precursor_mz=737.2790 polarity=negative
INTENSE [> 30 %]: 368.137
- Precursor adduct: [2M-H]-
- Which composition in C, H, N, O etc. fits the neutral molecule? C18H19N5O4
- Precursor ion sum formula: C36H37N10O8-
- How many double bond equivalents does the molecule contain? 12
- Instrument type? Bruker timsTOF Pro 2
- Energy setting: 20 eV
- Collision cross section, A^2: 259.9
